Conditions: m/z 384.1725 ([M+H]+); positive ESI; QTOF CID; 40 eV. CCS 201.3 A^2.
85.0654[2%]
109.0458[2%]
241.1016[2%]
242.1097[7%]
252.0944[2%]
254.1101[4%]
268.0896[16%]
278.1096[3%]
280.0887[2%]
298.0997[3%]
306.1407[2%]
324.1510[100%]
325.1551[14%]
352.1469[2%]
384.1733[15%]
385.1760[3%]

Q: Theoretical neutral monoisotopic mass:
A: 383.1645
Q: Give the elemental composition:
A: C21H22FN3O3
Q: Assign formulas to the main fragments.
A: 324.1510 C19H19FN3O+; 298.0997 C16H13FN3O2+; 268.0896 C15H11FN3O+; 254.1101 C15H13FN3+; 242.1097 C14H13FN3+
Q: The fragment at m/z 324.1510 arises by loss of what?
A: C2H4O2
Q: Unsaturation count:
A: 12
Q: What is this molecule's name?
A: N-{2-[(2-fluorophenyl)methyl]-1H-1,3-benzodiazol-5-yl}-2-methoxy-2-(oxolan-3-yl)acetamide
Q: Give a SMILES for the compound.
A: COC(C(=O)Nc1ccc2[nH]c(Cc3ccccc3F)nc2c1)C1CCOC1
